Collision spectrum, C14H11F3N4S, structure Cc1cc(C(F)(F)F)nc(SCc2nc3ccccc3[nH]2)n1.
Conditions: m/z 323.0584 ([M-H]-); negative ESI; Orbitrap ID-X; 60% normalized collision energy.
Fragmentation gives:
medium, 5–30 %	68.995 [CF3-], 111.025
large, > 30 %	57.975, 193.004
